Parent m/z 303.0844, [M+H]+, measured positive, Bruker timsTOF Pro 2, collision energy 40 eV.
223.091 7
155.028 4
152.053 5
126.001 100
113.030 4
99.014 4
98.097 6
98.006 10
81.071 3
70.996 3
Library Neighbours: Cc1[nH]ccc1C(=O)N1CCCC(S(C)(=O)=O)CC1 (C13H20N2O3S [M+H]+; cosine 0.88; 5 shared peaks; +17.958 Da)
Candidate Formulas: C9H19O9P (+1.5 ppm), C12H18N2O3S2 (+4.1 ppm), C8H16ClFN4O5 (-7.3 ppm); 61 CHNOPSFCl formulas within 10 ppm
Formula: C12H18N2O3S2
Precursor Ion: C12H19N2O3S2+
Rdbe: 5
Smiles: s1cnc(C)c1C(=O)N1CCCCC(S(C)(=O)=O)C1
